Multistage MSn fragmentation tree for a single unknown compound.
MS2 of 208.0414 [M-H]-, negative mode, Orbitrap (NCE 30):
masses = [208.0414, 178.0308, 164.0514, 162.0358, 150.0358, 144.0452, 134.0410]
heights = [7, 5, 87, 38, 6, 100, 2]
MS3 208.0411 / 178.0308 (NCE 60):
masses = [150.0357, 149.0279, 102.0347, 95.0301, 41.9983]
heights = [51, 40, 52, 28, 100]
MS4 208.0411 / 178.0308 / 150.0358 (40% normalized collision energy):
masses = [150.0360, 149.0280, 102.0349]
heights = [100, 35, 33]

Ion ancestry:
C10H7FNO3-, minus CH2O gives C9H5FNO2-, minus CO gives C8H5FNO-
{"formula": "C10H8FNO3", "smiles": "O=C1CCc2cc(C(=O)O)c(F)cc2N1"}
